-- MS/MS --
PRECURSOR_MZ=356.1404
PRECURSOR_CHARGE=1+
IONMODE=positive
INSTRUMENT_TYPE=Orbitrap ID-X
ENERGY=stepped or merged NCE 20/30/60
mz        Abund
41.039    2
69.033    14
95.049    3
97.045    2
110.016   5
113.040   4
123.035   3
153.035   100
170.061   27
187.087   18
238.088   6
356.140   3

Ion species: [M+H]+. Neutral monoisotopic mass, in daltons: 355.1332. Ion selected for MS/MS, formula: C19H19FN3O3+. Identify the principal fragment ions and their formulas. 187.087 C11H11N2O+, 170.061 C8H9FNO2+, 153.035 C8H6FO2+. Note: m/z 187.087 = C11H11N2O+. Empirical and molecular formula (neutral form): C19H18FN3O3. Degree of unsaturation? 12. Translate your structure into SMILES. COc1ccc(C(=O)NCC(C)c2nc(-c3ccccc3)no2)c(F)c1.
